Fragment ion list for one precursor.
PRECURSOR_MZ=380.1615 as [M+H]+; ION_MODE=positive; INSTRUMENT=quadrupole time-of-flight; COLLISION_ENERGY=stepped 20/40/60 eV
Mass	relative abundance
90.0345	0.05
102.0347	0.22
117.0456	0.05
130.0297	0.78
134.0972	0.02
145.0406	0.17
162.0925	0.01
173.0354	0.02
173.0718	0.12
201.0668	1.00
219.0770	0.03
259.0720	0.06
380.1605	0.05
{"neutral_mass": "379.1532", "precursor_ion": "C21H22N3O4+", "fragments": "201.0668 C11H9N2O2+, 173.0718 C10H9N2O+, 145.0406 C8H5N2O+, 130.0297 C8H4NO+, 102.0347 C7H4N+", "formula": "C21H21N3O4", "rdbe": "13", "groups": "ester, amide, benzene ring", "smiles": "CCn1nc(C(=O)OCC(=O)Nc2cc(C)ccc2C)c2ccccc2c1=O", "name": "[(2,5-dimethylphenyl)carbamoyl]methyl 3-ethyl-4-oxo-3,4-dihydrophthalazine-1-carboxylate"}
